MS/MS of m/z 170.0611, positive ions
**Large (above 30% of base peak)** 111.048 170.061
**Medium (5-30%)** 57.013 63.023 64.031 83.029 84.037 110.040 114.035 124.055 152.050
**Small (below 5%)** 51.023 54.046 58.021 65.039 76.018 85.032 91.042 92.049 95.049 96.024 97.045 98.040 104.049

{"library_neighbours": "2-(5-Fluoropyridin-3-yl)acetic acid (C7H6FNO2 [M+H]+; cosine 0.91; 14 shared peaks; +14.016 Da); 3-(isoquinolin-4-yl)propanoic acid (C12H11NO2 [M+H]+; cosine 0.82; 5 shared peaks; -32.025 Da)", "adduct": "[M+H]+", "formula": "C8H8FNO2", "fragments": "152.050 C8H7FNO+, 124.055 C7H7FN+, 111.048 C6H6FN+, 110.040 C6H5FN+, 63.023 C5H3+", "smiles": "O=C(O)CCc1cncc(F)c1", "name": "3-(5-fluoropyridin-3-yl)propanoic acid", "instrument": "Orbitrap ID-X, MSn scans merged into one pseudo-MS2", "collision_energy": "merged NCE 20/40/45/60"}
